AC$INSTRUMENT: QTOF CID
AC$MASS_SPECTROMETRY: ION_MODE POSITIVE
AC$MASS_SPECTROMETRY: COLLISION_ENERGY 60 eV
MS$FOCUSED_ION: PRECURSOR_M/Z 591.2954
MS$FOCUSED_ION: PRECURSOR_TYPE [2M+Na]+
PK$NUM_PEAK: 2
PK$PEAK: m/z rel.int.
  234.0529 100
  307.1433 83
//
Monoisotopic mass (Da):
284.1525
Deduce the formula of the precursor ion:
C34H40N4NaO4+
Assign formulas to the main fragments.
234.0529 C13H9NNaO2+
The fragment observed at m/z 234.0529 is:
C13H9NNaO2+
Composition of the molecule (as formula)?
C17H20N2O2
Count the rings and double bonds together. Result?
9
Which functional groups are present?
amide; benzene ring; pyridine
Any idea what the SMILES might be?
Cc1[nH]c(=O)c(C(=O)NCC(C)C)cc1-c1ccccc1
